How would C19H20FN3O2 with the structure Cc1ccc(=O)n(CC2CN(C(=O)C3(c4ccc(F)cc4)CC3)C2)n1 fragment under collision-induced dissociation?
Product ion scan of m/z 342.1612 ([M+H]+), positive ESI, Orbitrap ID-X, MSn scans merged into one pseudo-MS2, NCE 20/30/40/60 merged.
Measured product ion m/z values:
135.0603 1.00; 342.1607 0.92; 181.0971 0.67; 115.0541 0.44; 232.1133 0.37; 109.0447 0.34; 163.0865 0.31; 123.0551 0.30; 133.0446 0.20; 163.0553 0.19; 111.0551 0.18; 135.0915 0.13; 83.0290 0.11; 151.0865 0.08; 69.0333 0.07; 95.0603 0.07; 89.0385 0.06; 63.0228 0.05; 53.0386 0.04; 65.0385 0.04
